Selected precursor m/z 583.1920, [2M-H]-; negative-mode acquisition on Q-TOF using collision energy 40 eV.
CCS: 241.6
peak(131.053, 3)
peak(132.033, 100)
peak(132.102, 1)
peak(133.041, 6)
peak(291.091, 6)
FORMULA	C13H16N4O2S
SMILES	Oc1ccc(-n2nnnc2SCC2CCOCC2)cc1
NAME	4-(5-{[(oxan-4-yl)methyl]sulfanyl}-1H-1,2,3,4-tetrazol-1-yl)phenol
